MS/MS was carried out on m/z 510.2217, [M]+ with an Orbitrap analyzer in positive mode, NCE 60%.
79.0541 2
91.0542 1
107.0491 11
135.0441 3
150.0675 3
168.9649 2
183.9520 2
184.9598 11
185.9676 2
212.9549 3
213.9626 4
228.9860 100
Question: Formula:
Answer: C26H41BrNO4+
Question: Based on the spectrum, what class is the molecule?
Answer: Prenol lipids / Monoterpenoids
Question: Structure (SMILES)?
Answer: COc1cc(Br)c(C[N+]2(CCOCCC3CCC4CC3C4(C)C)CCOCC2)cc1OC
Question: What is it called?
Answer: Pinaverium
